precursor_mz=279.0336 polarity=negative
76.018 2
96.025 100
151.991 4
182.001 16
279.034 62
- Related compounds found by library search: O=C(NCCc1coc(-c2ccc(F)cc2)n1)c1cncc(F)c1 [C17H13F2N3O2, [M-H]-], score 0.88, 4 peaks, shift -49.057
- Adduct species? [M-H]-
- Which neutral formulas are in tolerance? C16H9ClN2O (+1.9 ppm), C13H10ClFN2O2 (-2.2 ppm), C7H10F5N2O2P (+3.1 ppm), C7H15Cl2FN2O4 (+5.7 ppm); 49 CHNOPSFCl formulas within 10 ppm
- Neutral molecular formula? C13H10ClFN2O2
- Report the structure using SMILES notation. COc1cc(NC(=O)c2ccncc2F)ccc1Cl
- Instrument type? Bruker timsTOF Pro 2
- Which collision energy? 20 eV
- CCS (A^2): 171.4
